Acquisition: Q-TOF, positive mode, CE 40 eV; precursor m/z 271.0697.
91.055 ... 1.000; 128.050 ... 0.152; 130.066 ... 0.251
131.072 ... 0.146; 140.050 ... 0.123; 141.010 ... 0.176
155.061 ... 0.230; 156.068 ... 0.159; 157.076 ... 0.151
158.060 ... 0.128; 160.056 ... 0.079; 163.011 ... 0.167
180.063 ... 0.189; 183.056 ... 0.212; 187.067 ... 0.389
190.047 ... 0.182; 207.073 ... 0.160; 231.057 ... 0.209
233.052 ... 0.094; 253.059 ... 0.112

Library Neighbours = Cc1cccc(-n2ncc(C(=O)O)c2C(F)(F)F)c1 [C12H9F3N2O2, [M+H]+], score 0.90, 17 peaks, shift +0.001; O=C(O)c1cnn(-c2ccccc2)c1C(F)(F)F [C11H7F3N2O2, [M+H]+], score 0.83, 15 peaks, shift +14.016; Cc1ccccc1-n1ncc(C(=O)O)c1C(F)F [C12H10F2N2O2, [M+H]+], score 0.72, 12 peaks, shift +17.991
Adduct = [M+H]+
Formula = C12H9F3N2O2
Fragments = 231.057 C12H8FN2O2+, 207.073 C11H9F2N2+, 187.067 C11H8FN2+, 163.011 C5H2F3N2O+, 157.076 C10H9N2+, 156.068 C10H8N2+, 141.010 C5H2FN2O2+, 140.050 C10H6N+
Smiles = Cc1ccc(-n2ncc(C(=O)O)c2C(F)(F)F)cc1
